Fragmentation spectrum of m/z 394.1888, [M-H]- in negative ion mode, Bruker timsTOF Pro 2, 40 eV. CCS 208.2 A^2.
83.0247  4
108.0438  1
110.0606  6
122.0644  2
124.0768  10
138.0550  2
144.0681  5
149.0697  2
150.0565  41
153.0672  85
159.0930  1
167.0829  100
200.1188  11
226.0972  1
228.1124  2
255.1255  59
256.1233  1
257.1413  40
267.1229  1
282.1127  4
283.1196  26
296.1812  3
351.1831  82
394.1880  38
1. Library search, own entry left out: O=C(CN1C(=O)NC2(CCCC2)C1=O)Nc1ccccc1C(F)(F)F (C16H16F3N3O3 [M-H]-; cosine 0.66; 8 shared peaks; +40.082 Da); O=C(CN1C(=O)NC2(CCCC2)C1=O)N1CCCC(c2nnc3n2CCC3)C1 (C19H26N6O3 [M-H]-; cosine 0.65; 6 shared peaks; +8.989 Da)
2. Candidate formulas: C21H25N5O3 (+0.9 ppm), C10H28ClF2N9O3 (-2.8 ppm), C17H29F3N3O2P (+2.9 ppm), C21H25F4N3 (-6.0 ppm), C26H25N3O (-9.3 ppm); 62 CHNOPSFCl formulas within 10 ppm
3. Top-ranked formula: C21H25N5O3
4. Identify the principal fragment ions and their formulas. 351.1831 C20H23N4O2-; 167.0829 C8H11N2O2-; 153.0672 C7H9N2O2-
5. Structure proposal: Cc1ccc(-n2nc(C)c(NC(=O)CN3C(=O)NC4(CCCC4)C3=O)c2C)cc1
